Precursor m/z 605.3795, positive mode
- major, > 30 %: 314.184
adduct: [2M+Na]+
formula: C16H25N3O2
instrument: Bruker timsTOF Pro 2
collision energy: 60 eV
ccs: 250.8
